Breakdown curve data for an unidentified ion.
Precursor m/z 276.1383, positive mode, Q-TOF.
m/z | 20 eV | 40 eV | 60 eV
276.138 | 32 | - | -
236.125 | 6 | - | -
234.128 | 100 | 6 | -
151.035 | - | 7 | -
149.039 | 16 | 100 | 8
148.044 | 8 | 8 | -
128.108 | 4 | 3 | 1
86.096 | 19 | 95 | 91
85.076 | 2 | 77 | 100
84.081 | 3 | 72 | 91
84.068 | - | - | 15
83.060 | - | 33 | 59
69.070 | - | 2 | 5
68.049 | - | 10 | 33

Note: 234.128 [C9H20N3O2S+] is the top peak at low CE, replaced by 85.076 [C4H9N2+] once the energy is high.
adduct: [M+H]+
formula: C11H21N3O3S
name: 1-[4-(piperidine-1-sulfonyl)piperazin-1-yl]ethan-1-one
smiles: CC(=O)N1CCN(S(=O)(=O)N2CCCCC2)CC1
